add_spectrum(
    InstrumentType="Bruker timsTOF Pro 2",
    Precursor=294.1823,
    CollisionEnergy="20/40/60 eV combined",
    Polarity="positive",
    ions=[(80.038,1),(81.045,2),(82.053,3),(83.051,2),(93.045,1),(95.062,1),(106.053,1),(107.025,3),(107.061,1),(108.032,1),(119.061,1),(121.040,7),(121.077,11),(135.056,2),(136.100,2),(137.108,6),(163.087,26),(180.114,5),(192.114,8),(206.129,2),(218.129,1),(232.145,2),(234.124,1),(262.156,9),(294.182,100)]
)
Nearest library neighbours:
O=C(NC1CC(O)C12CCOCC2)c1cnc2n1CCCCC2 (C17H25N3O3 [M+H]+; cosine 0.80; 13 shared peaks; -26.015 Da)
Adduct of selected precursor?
[M+H]+
Neutral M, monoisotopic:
293.1739
State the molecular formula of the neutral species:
C15H23N3O3
Characteristic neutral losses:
CH4O (methanol) to 262.156
2D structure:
COC1CCOCC1NC(=O)c1cnc2n1CCCCC2
Name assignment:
rac-N-[(3R,4R)-4-methoxyoxan-3-yl]-5H,6H,7H,8H,9H-imidazo[1,2-a]azepine-3-carboxamide
